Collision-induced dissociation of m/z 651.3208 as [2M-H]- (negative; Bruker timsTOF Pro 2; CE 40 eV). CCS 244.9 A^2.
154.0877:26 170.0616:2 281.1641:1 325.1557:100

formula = C19H22N2O3
fragments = 325.1557 C19H21N2O3-, 154.0877 C8H12NO2-
name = 2-[3-(1H-indol-5-yl)propanoyl]-octahydrocyclopenta[c]pyrrole-1-carboxylic acid
smiles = C(=O)(CCc1ccc2[nH]ccc2c1)N1CC2CCCC2C1C(=O)O
